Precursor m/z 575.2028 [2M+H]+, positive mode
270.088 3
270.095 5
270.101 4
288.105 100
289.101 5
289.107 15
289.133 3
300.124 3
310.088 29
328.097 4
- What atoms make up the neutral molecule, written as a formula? C13H15F2NO4
- Instrument: Bruker timsTOF Pro 2
- Collision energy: 20 eV
- Collision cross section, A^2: 220.5
